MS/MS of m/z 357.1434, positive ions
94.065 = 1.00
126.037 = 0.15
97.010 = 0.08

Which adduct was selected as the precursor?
[M+H]+
Assigned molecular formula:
C20H21FN2OS
Write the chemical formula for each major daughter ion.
126.037 C6H8NS+, 97.010 C5H5S+, 94.065 C6H8N+
How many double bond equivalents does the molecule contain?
11
Functional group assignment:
amide, benzene ring, thiophene, aryl fluoride
Q: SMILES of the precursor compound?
Cn1cccc1CN(Cc1cccs1)C(=O)CCc1ccccc1F
MS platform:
Orbitrap ID-X
CE:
20% (normalized)
